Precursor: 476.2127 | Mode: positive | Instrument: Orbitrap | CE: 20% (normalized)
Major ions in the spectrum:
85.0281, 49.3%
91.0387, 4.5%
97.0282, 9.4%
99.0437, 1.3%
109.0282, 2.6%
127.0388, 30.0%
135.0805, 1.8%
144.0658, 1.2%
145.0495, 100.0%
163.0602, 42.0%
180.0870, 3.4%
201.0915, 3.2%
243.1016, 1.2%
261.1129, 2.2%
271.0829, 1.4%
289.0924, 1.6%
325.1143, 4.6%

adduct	[M+NH4]+
formula	C21H30O11
groups	alcohol, glycoside, benzene ring
smiles	C=CCc1ccc(OC2OC(COC3OC(CO)C(O)C(O)C3O)C(O)C(O)C2O)cc1
